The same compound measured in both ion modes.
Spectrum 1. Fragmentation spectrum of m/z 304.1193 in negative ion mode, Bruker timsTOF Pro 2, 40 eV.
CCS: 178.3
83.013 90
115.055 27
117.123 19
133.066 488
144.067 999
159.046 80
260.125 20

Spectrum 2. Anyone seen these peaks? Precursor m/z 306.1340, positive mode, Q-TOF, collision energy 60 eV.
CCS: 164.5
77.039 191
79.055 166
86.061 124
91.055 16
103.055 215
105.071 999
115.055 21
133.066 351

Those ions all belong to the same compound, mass 305.1266 from 304.1193 as [M-H]-; 305.1267 from 306.1340 as [M+H]+.
FORMULA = C16H19NO5
FRAGMENTS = from the [M-H]- precursor, 159.046 C10H7O2-, 144.067 C6H10NO3-, 133.066 C9H9O-, 83.013 C4H3O2-
NAME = 2-[4-(3,4-dihydro-2H-1-benzopyran-4-carbonyl)morpholin-3-yl]acetic acid
SMILES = C1COc2ccccc2C1C(=O)N1CCOCC1CC(=O)O
